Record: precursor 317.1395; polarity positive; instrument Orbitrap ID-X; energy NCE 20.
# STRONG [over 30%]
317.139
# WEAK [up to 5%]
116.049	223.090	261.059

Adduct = [M+H]+
Candidate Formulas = C12H26Cl2N2O3 (+0.6 ppm), C19H16N4O (-0.6 ppm), C14H16F4N4 (+3.5 ppm), C12H13FN10 (+4.3 ppm); 25 CHNOPSFCl formulas within 5 ppm
Formula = C19H16N4O
Fragments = 116.049 C8H6N+
Smiles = N#Cc1ccccc1Cn1nc(C2CC2)n(-c2ccccc2)c1=O
